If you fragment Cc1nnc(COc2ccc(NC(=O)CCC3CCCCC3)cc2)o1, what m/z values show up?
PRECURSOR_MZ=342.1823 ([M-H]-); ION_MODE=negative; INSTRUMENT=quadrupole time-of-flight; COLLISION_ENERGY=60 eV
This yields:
- >30%: 134.0257 [C7H4NO2-]
- 5-30%: 106.0321 78.0344 [C5H4N-] 106.0271
- <5%: 201.1289 [C14H17O-]
Collision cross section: 194.0
